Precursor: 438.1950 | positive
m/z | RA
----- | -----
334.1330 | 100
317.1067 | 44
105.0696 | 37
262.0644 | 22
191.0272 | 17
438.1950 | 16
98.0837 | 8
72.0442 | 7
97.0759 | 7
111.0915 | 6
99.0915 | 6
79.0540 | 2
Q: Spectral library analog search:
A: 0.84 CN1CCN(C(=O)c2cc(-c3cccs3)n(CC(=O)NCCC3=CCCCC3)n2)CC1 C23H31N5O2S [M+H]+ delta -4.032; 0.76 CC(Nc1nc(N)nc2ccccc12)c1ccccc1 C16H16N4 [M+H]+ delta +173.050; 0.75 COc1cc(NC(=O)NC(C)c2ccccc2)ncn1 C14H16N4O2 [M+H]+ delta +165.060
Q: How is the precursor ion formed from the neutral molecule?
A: [M+H]+
Q: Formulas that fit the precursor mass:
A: C18H33ClF4NO2P (+0.8 ppm), C13H33FN5O6PS (+0.9 ppm), C23H27N5O2S (-1.9 ppm), C18H31NO11 (-4.5 ppm), C20H28ClF4N3O (+4.6 ppm); 74 CHNOPSFCl formulas within 5 ppm
Q: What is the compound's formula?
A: C23H27N5O2S
Q: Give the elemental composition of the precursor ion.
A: C23H28N5O2S+
Q: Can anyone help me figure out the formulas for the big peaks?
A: 334.1330 C15H20N5O2S+; 317.1067 C15H17N4O2S+; 105.0696 C8H9+
Q: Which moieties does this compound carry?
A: amide; tertiary amine; benzene ring; piperazine; thiophene; pyrazole
Q: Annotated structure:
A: C(=O)(c1cc(-c2cccs2)n(CC(=O)NC(C)c2ccccc2)n1)N1CCN(C)CC1
Q: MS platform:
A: Orbitrap ID-X
Q: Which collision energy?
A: NCE 20/30/60 merged
